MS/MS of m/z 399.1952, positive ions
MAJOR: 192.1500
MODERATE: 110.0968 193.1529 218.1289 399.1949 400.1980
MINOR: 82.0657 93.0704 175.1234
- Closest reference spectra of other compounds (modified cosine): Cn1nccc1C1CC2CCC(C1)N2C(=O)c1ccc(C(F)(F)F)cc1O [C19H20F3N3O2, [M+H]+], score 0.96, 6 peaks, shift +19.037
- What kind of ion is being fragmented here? [M+H]+
- exact_mass_neutral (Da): 398.1873
- Based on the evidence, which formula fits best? C22H27ClN4O
- Product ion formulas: 218.1289 C12H16N3O+; 192.1500 C11H18N3+; 110.0968 C7H12N+; 82.0657 C5H8N+
- Which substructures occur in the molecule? urea; benzene ring; piperidine; pyrrolidine; pyrazole; aryl chloride
- Give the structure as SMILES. Cn1nccc1C1CC2CCC(C1)N2C(=O)NCC1(c2ccc(Cl)cc2)CC1
- Instrument: Bruker timsTOF Pro 2
- Collision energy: 40 eV
- Collision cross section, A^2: 188.0
